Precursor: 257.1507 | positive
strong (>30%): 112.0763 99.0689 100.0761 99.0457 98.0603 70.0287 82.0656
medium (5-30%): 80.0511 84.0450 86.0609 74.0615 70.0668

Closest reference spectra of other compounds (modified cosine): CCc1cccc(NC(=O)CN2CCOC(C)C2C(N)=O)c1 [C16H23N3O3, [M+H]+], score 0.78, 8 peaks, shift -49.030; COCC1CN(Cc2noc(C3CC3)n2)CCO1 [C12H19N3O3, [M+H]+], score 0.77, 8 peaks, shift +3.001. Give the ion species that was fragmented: [M+H]+. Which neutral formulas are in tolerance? C13H16N6 (-0.9 ppm), C12H20N2O4 (+4.4 ppm), C7H21ClN6O2 (+7.7 ppm), C12H21ClN4 (-8.0 ppm); 11 CHNOPSFCl formulas within 10 ppm. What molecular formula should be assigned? C12H20N2O4. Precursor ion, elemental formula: C12H21N2O4+. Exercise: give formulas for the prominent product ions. 112.0763 C6H10NO+; 100.0761 C5H10NO+; 99.0689 C5H9NO+; 99.0457 C5H7O2+; 98.0603 C5H8NO+. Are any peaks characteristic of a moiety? 100.0761 = methylene-morpholinium. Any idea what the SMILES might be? COCC1CN(C(=O)C2CN(C(C)=O)C2)CCO1. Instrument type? Bruker timsTOF Pro 2. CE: 60 eV.
